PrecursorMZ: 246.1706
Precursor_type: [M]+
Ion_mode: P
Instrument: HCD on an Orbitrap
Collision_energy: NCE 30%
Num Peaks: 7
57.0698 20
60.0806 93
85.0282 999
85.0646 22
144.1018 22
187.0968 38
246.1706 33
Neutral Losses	C3H9N (trimethylamine) to 187.0968
Formula	C12H24NO4+
Name	Valerylcarnitine
Smiles	O=C(O)CC(C[N+](C)(C)C)OC(=O)CCCC
